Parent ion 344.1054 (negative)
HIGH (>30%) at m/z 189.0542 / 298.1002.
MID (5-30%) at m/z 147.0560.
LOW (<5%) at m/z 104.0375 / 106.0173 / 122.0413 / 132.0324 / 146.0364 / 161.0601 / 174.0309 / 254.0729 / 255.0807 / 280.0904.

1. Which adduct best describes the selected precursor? [M+HCOO]-
2. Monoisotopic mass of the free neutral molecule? 299.1070
3. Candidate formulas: C16H14FN3O2 (+0.6 ppm), C17H18NO2P (-1.1 ppm), C9H14FN9S (-1.7 ppm), C9H19FN3O5P (+8.6 ppm), C14H13F4N3 (+8.8 ppm); 33 CHNOPSFCl formulas within 10 ppm
4. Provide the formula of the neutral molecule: C16H14FN3O2
5. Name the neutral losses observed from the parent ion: CH2O2 (formic acid from the adduct) to 298.1002
6. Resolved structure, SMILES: Cn1cc(C(=O)NCc2cccc(F)c2)c(-c2ccoc2)n1
7. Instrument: Bruker timsTOF Pro 2
8. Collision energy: stepped 20/40/60 eV
9. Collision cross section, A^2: 182.0
